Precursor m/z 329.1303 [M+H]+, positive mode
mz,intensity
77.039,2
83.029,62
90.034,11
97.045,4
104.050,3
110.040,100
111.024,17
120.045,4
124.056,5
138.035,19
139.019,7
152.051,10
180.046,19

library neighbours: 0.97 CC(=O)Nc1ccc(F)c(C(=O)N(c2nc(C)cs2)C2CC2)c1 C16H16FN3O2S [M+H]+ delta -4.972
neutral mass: 328.1223
formula: C18H17FN2O3
fragments: 180.046 C9H7FNO2+; 152.051 C8H7FNO+; 138.035 C7H5FNO+; 110.040 C6H5FN+; 90.034 C6H4N+
smiles: CC(=O)Nc1ccc(F)c(C(=O)N2c3ccccc3OCC2C)c1
instrument: Bruker timsTOF Pro 2
collision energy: 60 eV
ccs: 172.7
